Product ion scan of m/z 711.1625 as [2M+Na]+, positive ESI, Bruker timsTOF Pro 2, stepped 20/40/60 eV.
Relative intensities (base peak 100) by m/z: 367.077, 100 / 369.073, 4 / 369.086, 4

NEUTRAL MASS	344.0864
PRECURSOR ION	C28H40N4NaO8S4+
FORMULA	C14H20N2O4S2
SMILES	O=C(C1CCCO1)N1CCC(NS(=O)(=O)c2cccs2)CC1
